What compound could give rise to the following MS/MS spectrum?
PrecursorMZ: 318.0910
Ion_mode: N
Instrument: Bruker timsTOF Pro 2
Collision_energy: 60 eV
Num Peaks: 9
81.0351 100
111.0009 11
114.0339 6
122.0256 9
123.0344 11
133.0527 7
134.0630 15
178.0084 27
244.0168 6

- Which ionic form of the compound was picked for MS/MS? [M-H]-
- Calculated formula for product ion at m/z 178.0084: C9H5ClNO-
- The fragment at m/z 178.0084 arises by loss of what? C8H12O2
- Molecular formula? C17H18ClNO3
- SMILES: Cc1occc1C(=O)NC1(c2ccc(Cl)cc2)CCOCC1
